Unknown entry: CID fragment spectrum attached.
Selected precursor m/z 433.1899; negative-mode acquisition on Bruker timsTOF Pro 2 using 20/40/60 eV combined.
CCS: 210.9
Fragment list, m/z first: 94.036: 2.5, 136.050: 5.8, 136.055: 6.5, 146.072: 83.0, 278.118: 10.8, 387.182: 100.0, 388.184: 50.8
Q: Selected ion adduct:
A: [M+HCOO]-
Q: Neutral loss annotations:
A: CH2O2 (formic acid from the adduct) to 387.182
Q: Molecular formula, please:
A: C23H24N4O2
Q: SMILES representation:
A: CC(NC(=O)C1CC(O)CN1c1ccncn1)c1ccc(-c2ccccc2)cc1
